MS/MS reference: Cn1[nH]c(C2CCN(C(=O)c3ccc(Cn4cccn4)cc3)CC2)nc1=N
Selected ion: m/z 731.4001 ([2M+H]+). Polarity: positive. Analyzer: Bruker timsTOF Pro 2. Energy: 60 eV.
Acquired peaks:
**intermediate, 5-30%** 270.1728 [C15H20N5+] / 185.0709 [C11H9N2O+] / 135.0910
**dominant, above 30% of base peak** 180.1241 [C8H14N5+]
CCS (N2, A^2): 269.2
